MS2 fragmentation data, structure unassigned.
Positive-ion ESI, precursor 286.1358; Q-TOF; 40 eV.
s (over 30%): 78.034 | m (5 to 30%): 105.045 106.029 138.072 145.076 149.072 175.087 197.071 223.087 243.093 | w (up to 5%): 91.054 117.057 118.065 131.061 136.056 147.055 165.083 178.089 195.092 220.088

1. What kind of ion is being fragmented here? [M+H]+
2. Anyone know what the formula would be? C16H16FN3O
3. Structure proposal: O=C(c1ccccn1)N1CCN(c2ccccc2F)CC1
